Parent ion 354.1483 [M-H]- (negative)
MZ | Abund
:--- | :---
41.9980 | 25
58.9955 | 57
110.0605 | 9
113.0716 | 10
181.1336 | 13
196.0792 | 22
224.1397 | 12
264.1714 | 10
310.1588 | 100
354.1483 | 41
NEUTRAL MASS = 355.1566
FORMULA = C16H25N3O4S
FRAGMENTS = 310.1588 C15H24N3O2S-, 196.0792 C10H14NOS-, 181.1336 C10H17N2O-, 58.9955 C2H3S-, 41.9980 CNO-
SMILES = O=C(NC1CSC(C(=O)O)C1)C1CCN(C(=O)N2CCCC2)CC1
INSTRUMENT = Orbitrap ID-X
COLLISION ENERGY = NCE 30
